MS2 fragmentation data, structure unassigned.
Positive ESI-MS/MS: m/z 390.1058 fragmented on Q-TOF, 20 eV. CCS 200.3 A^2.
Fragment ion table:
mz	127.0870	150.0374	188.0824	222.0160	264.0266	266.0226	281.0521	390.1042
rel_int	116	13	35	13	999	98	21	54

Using [M+H]+, the arithmetic 390.1058 - 1.0073 gives 389.0985 Da for M.
Elemental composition C17H19N5O2S2 (+1.3 ppm, RDBE 11), picked from 157 formulas within 10 ppm.
Major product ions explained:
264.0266 C11H10N3OS2+, loss of C6H10N2O
127.0870 C6H11N2O+, loss of C11H9N3OS2
Everything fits Cc1ccccc1Nc1nnc(SCC(=O)Nc2cc(C(C)C)no2)s1, a C17H19N5O2S2 molecule.
